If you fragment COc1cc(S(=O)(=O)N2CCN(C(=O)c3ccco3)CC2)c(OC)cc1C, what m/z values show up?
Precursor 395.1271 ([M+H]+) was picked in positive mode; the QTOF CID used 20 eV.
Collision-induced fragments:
123.0811 18
151.0763 42
152.0838 31
167.0711 17
179.0823 42
215.0380 45
331.1656 11
395.1283 100
CCS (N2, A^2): 190.2
